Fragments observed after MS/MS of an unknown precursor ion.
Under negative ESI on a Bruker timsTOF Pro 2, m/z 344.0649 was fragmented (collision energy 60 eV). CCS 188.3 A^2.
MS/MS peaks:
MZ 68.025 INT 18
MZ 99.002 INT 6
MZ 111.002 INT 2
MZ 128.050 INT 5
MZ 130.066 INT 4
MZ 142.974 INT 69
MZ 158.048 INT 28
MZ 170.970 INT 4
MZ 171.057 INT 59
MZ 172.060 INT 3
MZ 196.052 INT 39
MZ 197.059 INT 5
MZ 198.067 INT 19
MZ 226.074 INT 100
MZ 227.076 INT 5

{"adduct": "[M-H]-", "formula": "C15H15N5OS2", "smiles": "c1cc(C(=O)Nc2nc(C)c(SC)s2)ccc1Cn1cncn1"}
